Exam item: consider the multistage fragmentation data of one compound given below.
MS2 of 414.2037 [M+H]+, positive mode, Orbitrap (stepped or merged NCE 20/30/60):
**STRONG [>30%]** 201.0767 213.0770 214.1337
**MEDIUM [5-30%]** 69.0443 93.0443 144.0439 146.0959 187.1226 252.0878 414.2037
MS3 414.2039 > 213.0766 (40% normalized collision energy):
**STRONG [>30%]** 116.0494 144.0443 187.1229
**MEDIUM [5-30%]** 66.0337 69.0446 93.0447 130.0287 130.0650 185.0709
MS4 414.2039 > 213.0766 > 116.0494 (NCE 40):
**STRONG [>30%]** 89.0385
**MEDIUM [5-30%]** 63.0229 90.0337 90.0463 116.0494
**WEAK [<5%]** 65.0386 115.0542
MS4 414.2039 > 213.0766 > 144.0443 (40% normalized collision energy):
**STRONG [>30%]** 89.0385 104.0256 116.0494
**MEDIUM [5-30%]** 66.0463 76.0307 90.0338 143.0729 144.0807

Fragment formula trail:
C23H24N7O+ -(C12H15N3)-> C11H9N4O+
Formula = C23H23N7O
Smiles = Cc1ccc(C)c(-n2ncc(NCc3nnc4n(C)c(=O)c5ccccc5n34)c2C)c1
